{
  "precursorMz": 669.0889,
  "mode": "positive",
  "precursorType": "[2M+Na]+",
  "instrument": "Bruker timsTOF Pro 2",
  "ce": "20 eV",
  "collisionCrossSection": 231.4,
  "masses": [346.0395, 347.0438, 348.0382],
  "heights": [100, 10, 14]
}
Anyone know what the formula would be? C14H14ClN3O2S
